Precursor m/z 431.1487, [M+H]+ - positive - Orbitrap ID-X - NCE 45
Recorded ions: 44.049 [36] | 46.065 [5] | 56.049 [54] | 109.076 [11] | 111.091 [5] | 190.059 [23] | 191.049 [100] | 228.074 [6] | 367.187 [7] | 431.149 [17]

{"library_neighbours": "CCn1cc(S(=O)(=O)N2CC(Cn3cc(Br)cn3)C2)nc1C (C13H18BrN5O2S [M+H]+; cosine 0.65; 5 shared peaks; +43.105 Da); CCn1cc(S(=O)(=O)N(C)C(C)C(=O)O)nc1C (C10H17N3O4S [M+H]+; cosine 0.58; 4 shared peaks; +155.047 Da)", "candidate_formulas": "C12H24F6N6S2 (+1.4 ppm), C19H19FN6O5 (+3.1 ppm), C17H21F3N6O2S (+3.6 ppm); 110 CHNOPSFCl formulas within 5 ppm", "formula": "C17H21F3N6O2S", "rdbe": "9", "smiles": "n1ccc(C(F)(F)F)nc1N1CC2CN(S(=O)(=O)c3cn(CC)c(C)n3)CC2C1"}
